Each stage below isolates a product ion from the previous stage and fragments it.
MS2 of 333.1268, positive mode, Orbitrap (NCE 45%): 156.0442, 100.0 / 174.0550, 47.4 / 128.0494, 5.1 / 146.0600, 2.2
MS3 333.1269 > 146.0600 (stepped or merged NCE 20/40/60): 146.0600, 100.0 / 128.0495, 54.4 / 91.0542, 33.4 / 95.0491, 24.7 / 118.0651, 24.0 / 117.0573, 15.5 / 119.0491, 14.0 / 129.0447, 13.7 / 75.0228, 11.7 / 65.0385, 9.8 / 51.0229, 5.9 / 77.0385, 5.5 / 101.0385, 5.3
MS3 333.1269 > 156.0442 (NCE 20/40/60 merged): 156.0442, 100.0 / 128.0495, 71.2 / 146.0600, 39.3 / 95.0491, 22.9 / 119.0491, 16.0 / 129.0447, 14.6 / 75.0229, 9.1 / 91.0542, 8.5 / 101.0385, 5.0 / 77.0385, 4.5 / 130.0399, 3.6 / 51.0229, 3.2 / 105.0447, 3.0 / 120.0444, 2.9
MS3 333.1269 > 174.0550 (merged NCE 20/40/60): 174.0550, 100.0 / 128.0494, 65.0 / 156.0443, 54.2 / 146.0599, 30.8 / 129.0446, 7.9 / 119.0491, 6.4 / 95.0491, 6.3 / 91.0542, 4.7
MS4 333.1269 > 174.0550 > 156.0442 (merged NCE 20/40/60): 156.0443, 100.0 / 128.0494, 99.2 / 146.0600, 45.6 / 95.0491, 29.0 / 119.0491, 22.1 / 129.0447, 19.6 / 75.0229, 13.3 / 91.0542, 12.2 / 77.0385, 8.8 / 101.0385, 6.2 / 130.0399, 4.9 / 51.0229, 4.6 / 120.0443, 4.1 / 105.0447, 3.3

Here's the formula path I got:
C17H21N2O3S+ -(C7H15NO2S)-> C10H6NO+
- Which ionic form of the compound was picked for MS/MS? [M+H]+
- Formula: C17H20N2O3S
- SMILES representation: CS(=O)(=O)C1CCCN(C(=O)c2cccc3cccnc23)CC1
